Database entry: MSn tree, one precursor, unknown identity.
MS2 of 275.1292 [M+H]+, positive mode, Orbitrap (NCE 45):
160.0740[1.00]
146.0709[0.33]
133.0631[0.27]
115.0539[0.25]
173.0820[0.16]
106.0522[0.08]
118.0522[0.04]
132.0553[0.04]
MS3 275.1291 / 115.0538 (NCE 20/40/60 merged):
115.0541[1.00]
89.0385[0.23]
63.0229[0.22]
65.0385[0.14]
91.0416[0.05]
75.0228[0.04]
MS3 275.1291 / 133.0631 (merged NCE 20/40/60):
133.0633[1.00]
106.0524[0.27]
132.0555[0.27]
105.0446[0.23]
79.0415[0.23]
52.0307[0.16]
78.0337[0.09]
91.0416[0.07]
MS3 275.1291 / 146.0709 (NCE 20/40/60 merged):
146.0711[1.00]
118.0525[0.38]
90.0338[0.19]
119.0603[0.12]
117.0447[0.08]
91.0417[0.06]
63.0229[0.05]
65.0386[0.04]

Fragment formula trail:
C17H15N4+, minus C8H8N4 gives C9H7+
C17H15N4+, minus C9H7N gives C8H8N3+
Formula: C17H14N4
Smiles: C(#Cc1ccccc1)CNc1ccc(-n2cncn2)cc1
